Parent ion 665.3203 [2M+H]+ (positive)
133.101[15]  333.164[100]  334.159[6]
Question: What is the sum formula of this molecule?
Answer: C18H24N2O2S
Question: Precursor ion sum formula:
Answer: C36H49N4O4S2+
Question: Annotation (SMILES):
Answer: Cc1cc(C)c(CNCCc2ccc(S(N)(=O)=O)cc2)c(C)c1
Question: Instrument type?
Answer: Bruker timsTOF Pro 2
Question: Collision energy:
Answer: 20 eV
Question: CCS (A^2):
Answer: 261.6
